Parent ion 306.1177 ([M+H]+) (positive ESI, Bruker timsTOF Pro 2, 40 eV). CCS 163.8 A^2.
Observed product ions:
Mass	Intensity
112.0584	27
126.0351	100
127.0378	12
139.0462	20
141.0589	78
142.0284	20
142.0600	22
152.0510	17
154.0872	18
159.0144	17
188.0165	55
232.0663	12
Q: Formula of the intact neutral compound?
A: C13H20FNO4S
Q: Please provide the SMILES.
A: COc1cc(F)ccc1NS(=O)(=O)CC(OC)C(C)C
Q: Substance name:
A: N-(4-fluoro-2-methoxyphenyl)-2-methoxy-3-methylbutane-1-sulfonamide
